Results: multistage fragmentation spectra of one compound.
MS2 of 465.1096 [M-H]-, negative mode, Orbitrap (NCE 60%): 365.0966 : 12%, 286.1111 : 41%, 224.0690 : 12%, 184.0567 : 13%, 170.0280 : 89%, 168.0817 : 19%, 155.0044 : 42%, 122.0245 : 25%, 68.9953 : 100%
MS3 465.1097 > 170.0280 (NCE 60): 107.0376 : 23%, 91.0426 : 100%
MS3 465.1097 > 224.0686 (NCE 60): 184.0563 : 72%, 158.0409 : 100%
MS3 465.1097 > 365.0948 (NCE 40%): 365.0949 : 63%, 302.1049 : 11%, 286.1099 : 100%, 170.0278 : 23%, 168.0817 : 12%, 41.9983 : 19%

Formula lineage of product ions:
C22H20F3N2O4S- -(C15H12F3NO2)-> C7H8NO2S-
C22H20F3N2O4S- -(C10H11NO4S)-> C12H9F3N-
{"formula": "C22H21F3N2O4S", "smiles": "Cc1c(C(=O)Nc2ccc(S(C)(=O)=O)cc2)cn(CCO)c1-c1ccccc1C(F)(F)F", "name": "Esaxerenone"}
